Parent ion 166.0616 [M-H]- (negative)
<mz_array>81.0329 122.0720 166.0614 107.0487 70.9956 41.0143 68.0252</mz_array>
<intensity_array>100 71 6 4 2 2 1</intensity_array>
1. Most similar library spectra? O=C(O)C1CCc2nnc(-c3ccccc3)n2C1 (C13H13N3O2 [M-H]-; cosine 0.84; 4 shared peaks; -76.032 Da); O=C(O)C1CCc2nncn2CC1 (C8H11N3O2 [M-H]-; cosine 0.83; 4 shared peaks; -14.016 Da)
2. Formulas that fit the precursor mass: C7H9N3O2 (-3.6 ppm)
3. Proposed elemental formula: C7H9N3O2
4. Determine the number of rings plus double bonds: 5
5. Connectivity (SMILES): O=C(O)C1CCc2nncn2C1
6. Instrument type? Orbitrap ID-X, MSn scans merged into one pseudo-MS2
7. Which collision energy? merged NCE 20/30/40/60
